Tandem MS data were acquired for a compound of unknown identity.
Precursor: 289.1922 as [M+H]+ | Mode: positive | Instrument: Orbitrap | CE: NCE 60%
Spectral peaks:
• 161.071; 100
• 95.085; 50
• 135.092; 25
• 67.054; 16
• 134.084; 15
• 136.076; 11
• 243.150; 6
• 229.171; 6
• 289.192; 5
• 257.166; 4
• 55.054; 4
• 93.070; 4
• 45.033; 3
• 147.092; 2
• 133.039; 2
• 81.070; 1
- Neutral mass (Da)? 288.1838
- Precursor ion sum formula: C17H25N2O2+
- Identify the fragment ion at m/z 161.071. C9H9N2O+
- what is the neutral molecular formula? C17H24N2O2
- Predicted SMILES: COCC1(C(=O)Nc2cnc3c(c2)CCC3)CCCCC1
